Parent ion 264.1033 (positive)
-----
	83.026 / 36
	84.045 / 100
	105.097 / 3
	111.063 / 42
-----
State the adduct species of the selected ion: [M+H-H2O]+. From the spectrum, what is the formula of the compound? C14H16FNO4. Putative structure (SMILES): Cc1ccc(F)c(OCC(=O)NC2CC(C(=O)O)C2)c1. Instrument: Bruker timsTOF Pro 2. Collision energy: 60 eV. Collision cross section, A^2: 164.8.
